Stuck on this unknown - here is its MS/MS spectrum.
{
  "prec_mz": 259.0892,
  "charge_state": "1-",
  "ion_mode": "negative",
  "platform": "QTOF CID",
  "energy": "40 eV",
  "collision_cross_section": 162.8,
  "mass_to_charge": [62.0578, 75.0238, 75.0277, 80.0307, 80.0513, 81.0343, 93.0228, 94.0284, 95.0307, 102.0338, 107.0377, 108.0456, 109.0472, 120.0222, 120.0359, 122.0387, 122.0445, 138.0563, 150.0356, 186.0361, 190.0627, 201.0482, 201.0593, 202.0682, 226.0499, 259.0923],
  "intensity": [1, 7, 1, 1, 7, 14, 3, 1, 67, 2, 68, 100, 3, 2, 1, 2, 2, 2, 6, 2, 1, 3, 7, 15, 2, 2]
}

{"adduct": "[M-H]-", "formula": "C14H13FN2O2", "smiles": "Cn1cc(C(=O)NCc2cccc(F)c2)ccc1=O"}
